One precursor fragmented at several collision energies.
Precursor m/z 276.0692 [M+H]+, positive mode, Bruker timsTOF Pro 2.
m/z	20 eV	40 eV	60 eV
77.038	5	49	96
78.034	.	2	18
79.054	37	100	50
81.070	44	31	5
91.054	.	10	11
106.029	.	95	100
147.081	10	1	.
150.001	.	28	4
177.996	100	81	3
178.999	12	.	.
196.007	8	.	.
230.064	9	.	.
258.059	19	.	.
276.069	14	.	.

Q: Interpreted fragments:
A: 258.059 C14H12NO2S+, 177.996 C8H4NO2S+, 150.001 C7H4NOS+, 91.054 C7H7+, 81.070 C6H9+, 79.054 C6H7+, 77.038 C6H5+
Q: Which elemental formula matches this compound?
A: C14H13NO3S
Q: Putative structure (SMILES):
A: O=C(OC1(C2CC2)CC1)c1csc(-c2ccco2)n1
